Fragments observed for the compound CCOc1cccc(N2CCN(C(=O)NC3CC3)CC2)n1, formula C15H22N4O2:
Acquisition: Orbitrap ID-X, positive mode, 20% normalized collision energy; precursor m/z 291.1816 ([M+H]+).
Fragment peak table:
big peaks, above 30% of base peak: [208.1444]
mid-size peaks, 5-30%: [165.1022, 234.1238]
